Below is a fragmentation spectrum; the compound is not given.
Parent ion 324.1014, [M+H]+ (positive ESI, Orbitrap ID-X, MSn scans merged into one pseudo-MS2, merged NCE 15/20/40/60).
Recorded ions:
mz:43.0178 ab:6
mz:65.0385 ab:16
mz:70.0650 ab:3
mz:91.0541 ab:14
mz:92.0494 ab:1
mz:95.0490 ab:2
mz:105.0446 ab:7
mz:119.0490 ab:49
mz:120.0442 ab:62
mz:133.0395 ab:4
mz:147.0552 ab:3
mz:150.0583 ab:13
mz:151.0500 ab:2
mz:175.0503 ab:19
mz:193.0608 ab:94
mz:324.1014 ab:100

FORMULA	C14H17N3O4S
SMILES	Cc1ccc(-c2cc(C(=O)N3CCC(S(C)(=O)=O)C3)n[nH]2)o1
